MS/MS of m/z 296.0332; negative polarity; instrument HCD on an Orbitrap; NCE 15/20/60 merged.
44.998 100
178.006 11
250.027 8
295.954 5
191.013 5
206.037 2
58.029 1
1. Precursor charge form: [M+HCOO]-
2. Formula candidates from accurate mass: C12H10ClNO3 (+0.3 ppm), C5H9F4N3O2S (-0.7 ppm), C11H10NO4P (+1.0 ppm), C13H5F4N (-3.2 ppm); 15 CHNOPSFCl formulas within 5 ppm
3. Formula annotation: C12H10ClNO3
4. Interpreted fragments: 250.027 C12H9ClNO3-, 44.998 CHO2-
5. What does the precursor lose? CH2O2 (formic acid from the adduct) to 250.027
6. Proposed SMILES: CCn1cc(C(=O)O)c(=O)c2cc(Cl)ccc21
